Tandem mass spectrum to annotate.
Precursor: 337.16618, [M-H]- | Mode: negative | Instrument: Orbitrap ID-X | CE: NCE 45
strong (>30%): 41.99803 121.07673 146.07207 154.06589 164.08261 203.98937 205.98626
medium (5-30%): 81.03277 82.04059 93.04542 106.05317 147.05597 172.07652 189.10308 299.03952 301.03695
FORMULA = C19H22N4O2
SMILES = O=C(NC(CO)Cc1c[nH]c2ccccc12)C1CCc2nccn2C1
